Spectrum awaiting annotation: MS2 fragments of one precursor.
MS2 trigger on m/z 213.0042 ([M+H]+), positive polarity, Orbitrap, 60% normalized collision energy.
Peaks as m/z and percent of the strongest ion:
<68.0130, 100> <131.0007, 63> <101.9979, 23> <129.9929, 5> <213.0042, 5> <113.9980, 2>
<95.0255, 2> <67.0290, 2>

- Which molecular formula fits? C6H4ClF3N2O
- Best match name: 3-Chloro-5-(2,2,2-trifluoroethoxy)pyridazine
- Deduced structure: FC(F)(F)COc1cnnc(Cl)c1
